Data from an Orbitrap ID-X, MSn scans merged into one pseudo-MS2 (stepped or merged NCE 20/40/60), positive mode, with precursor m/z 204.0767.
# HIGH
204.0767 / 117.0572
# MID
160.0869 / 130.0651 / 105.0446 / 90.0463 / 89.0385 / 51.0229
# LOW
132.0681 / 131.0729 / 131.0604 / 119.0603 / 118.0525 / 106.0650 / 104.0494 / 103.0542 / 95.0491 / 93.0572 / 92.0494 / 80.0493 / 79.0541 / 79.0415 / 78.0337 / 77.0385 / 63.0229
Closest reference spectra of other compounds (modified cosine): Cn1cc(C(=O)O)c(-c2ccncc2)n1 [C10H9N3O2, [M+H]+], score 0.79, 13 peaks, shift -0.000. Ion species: [M+H]+. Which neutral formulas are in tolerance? C10H9N3O2 (-0.3 ppm), C7H13ClF3N (+2.8 ppm), C5H10ClN7 (+4.0 ppm), C5H12F3N3S (-4.8 ppm). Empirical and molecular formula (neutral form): C10H9N3O2. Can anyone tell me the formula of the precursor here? C10H10N3O2+. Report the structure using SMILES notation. Cn1nc(-c2ccncc2)cc1C(=O)O.
